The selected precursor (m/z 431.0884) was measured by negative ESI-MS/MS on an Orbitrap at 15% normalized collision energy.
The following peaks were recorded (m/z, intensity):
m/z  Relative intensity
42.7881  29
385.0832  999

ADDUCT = [M+HCOO]-
NEUTRAL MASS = 386.0903
FORMULA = C22H14N2O5
PRECURSOR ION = C23H15N2O7-
FRAGMENTS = 385.0832 C22H13N2O5-
RDBE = 17
SMILES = O=C(O)c1cccc(NC(=O)c2ccc3c(c2)C(=O)N(c2ccccc2)C3=O)c1
NAME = 3-{[(1,3-dioxo-2-phenyl-2,3-dihydro-1H-isoindol-5-yl)carbonyl]amino}benzoic acid
